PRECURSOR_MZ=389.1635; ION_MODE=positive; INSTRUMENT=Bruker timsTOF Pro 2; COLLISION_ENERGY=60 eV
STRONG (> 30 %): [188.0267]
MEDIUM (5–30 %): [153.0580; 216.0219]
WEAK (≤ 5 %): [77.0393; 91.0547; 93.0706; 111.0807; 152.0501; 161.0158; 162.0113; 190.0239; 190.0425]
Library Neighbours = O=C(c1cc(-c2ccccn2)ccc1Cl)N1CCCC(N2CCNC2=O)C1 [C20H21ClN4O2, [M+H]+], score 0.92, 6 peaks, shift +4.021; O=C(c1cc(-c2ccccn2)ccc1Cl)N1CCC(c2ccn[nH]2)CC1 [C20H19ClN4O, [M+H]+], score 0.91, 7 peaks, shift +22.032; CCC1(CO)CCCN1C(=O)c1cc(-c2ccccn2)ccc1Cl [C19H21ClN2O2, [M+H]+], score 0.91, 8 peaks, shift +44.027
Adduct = [M+H]+
Formula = C21H25ClN2O3
Fragments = 216.0219 C12H7ClNO+; 188.0267 C11H7ClN+; 153.0580 C11H7N+
Smiles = CCOC1CC(O)(CNC(=O)c2cc(-c3ccccn3)ccc2Cl)C1(C)C
